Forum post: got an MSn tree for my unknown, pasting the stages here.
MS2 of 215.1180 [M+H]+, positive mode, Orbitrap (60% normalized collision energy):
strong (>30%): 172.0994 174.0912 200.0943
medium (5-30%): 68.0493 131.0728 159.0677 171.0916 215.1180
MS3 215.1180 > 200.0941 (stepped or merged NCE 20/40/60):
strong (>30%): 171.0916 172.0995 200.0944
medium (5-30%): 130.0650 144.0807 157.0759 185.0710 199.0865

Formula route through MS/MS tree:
C13H15N2O+ -(CH3)-> C12H12N2O+
Q: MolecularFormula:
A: C13H14N2O
Q: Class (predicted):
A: Harmala alkaloids
Q: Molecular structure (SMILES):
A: COc1ccc2c3c([nH]c2c1)C(C)=NCC3
Q: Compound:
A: harmaline
Q: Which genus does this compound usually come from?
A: Peganum
